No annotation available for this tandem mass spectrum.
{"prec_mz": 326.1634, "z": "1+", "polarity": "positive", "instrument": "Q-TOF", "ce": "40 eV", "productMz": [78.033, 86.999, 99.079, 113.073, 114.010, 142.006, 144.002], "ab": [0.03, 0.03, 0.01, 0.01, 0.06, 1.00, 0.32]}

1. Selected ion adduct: [M+H]+
2. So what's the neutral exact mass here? 325.1557
3. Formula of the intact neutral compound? C16H24ClN3O2
4. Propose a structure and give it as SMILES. Cn1cc(Cl)cc1C(=O)N1CCN(C(=O)CC(C)(C)C)CC1
